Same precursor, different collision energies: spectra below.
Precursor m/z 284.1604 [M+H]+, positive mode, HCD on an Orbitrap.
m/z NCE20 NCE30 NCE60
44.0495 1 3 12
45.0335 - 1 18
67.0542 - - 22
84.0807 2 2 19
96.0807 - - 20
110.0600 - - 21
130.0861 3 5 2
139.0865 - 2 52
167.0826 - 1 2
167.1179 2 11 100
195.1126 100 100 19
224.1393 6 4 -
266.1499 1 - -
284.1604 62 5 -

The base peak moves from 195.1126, C10H15N2O2+, at the lowest energy to 167.1179, C9H15N2O+, at the highest.
Question: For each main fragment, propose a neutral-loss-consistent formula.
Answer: 195.1126 C10H15N2O2+; 167.1179 C9H15N2O+; 139.0865 C7H11N2O+; 110.0600 C6H8NO+; 96.0807 C6H10N+; 84.0807 C5H10N+; 67.0542 C5H7+; 45.0335 C2H5O+
Question: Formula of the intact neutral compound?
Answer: C13H21N3O4
Question: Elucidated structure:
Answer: COCC(=O)NCCCN1C(=O)NC2(CCCC2)C1=O
